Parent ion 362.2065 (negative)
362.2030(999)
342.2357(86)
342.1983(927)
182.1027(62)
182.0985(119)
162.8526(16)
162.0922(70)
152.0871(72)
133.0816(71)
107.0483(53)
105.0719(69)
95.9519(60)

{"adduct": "[M-H]-", "neutral_mass": "363.2134", "candidate_formulas": "C17H28F3N3O2 (+1.1 ppm), C14H29F4N3O3 (-2.0 ppm), C15H33N5OS2 (+3.1 ppm); 30 CHNOPSFCl formulas within 10 ppm", "formula": "C17H28F3N3O2", "smiles": "NCC1CCC(NC(=O)N2CCC(C(F)(F)F)C3(CCOCC3)C2)C1", "instrument": "Bruker timsTOF Pro 2", "collision_energy": "stepped 20/40/60 eV", "ccs": "182.9"}
